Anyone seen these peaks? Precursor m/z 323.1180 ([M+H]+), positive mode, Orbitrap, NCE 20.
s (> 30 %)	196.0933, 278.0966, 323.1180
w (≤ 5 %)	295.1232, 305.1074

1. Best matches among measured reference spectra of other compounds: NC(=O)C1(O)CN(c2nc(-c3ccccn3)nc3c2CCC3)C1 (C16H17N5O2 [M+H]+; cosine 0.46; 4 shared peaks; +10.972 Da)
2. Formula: C14H15F5N2O
3. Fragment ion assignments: 278.0966 C13H13F5N+; 196.0933 C11H12F2N+
4. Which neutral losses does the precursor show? CH3NO (formamide (or NH3 + CO)) to 278.0966
5. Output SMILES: NC1CCC(c2cccc(F)c2F)CN(CC(F)(F)F)C1=O
